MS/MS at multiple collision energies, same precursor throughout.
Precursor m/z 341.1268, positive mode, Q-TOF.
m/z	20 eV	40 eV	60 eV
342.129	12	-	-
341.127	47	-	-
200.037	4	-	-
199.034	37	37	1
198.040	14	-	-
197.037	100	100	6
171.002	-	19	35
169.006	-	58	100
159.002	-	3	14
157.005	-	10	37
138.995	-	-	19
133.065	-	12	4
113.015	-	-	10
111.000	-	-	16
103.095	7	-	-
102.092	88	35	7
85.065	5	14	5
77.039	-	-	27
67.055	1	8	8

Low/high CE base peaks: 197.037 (C10H10ClO2+) / 169.006 (C8H6ClO2+).
{"adduct": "[M+H]+", "fragments": "197.037 C10H10ClO2+, 169.006 C8H6ClO2+, 157.005 C7H6ClO2+, 138.995 C7H4ClO+, 133.065 C9H9O+, 111.000 C6H4Cl+, 102.092 C5H12NO+, 85.065 C5H9O+", "formula": "C16H21ClN2O4", "smiles": "c1c(CNC(=O)NCC2CCOC2)cc(Cl)c2c1OCCCO2"}
